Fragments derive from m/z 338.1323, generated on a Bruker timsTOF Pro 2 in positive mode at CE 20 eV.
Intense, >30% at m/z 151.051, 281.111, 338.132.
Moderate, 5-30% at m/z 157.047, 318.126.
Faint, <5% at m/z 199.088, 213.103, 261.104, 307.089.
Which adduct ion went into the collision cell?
[M+H]+
Theoretical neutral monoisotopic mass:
337.1238
Give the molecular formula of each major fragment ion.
318.126 C16H17FN3O3+; 157.047 C8H7F2O+; 151.051 C7H7N2O2+
Which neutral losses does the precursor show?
FH (hydrogen fluoride) to 318.126
Suggest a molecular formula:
C16H17F2N3O3
In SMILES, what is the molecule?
CN(Cc1cccc(OC(F)F)c1)C(=O)c1cn2c(n1)COCC2
